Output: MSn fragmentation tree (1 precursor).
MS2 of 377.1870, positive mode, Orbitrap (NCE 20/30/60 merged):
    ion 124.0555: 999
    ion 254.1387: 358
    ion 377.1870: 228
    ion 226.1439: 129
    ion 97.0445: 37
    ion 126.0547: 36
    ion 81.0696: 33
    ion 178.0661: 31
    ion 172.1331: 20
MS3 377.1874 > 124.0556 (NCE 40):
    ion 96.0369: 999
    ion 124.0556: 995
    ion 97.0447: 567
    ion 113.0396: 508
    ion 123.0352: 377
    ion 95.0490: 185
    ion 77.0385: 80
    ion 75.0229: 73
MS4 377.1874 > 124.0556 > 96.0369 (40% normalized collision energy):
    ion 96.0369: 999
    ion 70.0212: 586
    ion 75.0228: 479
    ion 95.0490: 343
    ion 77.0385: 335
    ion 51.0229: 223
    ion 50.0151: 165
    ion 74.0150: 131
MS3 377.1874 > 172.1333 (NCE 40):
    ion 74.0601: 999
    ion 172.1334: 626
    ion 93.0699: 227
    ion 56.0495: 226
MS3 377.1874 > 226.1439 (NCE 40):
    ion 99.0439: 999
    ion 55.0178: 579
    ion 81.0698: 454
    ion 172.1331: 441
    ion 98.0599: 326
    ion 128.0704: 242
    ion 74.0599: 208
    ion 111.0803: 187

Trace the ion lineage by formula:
C20H26FN2O4+ -(C13H19NO4)-> C7H7FN+ -(CH2N)-> C6H5F+
C20H26FN2O4+ -(C11H8FNO2)-> C9H18NO2+
C20H26FN2O4+ -(C8H6FNO)-> C12H20NO3+
1. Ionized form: [M+H]+
2. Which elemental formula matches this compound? C20H25FN2O4
3. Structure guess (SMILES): O=C(C1CC(=O)N(c2ccc(F)cc2)C1)N1CCOCC2(CCOCC2)C1
4. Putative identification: 4-{3,8-dioxa-11-azaspiro[5.6]dodecane-11-carbonyl}-1-(4-fluorophenyl)pyrrolidin-2-one
